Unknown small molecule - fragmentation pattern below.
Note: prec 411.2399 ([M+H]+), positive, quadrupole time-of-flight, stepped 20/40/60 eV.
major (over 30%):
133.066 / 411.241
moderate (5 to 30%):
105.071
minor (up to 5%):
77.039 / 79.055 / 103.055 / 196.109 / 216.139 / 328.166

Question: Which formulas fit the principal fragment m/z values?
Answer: 216.139 C14H18NO+; 133.066 C9H9O+; 105.071 C8H9+
Question: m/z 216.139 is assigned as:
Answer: C14H18NO+
Question: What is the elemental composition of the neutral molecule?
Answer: C23H30N4O3
Question: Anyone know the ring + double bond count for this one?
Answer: 11
Question: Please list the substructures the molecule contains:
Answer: amide; alcohol; benzene ring; piperidine
Question: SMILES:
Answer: Cc1cccc(C(=O)N2CCCC(n3ncc(N4CCC(O)CC4)cc3=O)C2)c1C
